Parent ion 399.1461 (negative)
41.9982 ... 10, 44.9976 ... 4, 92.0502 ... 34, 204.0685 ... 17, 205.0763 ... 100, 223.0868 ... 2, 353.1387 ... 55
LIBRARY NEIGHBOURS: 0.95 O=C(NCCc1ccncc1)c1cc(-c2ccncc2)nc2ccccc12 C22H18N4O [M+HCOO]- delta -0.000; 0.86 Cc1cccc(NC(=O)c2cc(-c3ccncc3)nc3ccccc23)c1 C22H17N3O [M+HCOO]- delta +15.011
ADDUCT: [M+HCOO]-
NEUTRAL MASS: 354.1481
CANDIDATE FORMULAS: C22H18N4O (-0.5 ppm), C22H26S2 (+0.9 ppm), C12H27N4O4PS (-3.3 ppm); 32 CHNOPSFCl formulas within 5 ppm
FORMULA: C22H18N4O
FRAGMENTS: 205.0763 C14H9N2-, 92.0502 C6H6N-, 41.9982 CNO-
DIAGNOSTIC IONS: 41.9982 = cyanate
SMILES: O=C(NCCc1ccncc1)c1cc(-c2ccccn2)nc2ccccc12
INSTRUMENT: Orbitrap ID-X, MSn scans merged into one pseudo-MS2
COLLISION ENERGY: merged NCE 15/20/40/60
